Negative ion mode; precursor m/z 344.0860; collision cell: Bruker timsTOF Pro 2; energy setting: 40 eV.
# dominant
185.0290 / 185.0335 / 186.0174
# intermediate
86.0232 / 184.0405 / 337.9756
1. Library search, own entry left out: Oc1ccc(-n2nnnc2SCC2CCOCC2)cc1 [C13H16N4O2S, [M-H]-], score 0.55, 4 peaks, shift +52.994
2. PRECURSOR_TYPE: [M+HCOO]-
3. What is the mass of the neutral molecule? 299.0882
4. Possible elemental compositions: C13H12F3N3O2 (-1.2 ppm), C11H17F3NO3P (-6.7 ppm), C12H18N3O2PS (+6.9 ppm), C12H20Cl2FNO2 (+7.6 ppm); 40 CHNOPSFCl formulas within 10 ppm
5. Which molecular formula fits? C13H12F3N3O2
6. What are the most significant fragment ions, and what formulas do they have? 185.0335 C8H4F3N2-; 184.0405 C11H6NO2-
7. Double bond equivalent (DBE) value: 8
8. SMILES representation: C(F)(F)(F)c1cc(N2CCOC(C(N)=O)C2)ccc1C#N
